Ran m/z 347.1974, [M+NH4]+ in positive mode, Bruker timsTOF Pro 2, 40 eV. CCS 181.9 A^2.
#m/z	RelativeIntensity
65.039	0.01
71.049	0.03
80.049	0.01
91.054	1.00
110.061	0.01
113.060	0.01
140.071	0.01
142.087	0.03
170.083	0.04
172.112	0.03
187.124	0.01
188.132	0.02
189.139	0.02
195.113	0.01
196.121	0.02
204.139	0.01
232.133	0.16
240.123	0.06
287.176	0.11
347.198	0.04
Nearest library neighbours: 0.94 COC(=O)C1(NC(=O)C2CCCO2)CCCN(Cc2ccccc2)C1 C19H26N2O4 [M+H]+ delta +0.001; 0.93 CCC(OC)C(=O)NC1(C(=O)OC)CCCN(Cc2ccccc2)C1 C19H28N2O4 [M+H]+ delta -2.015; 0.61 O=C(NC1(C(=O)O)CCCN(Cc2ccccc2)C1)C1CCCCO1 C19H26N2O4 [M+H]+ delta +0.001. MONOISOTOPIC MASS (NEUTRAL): 329.1652. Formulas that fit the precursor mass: C20H19N5 (-1.4 ppm), C11H25ClFN5O3 (+1.8 ppm), C17H20FN5O (-4.9 ppm); 36 CHNOPSFCl formulas within 10 ppm. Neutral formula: C17H20FN5O. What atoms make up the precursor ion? C17H24FN6O+. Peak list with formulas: 240.123 C13H14N5+; 91.054 C7H7+. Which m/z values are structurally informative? 91.054 = benzyl/tropylium. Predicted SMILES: O=C1NCCCC1N1CCn2c(Cc3ccccc3F)nnc2C1.
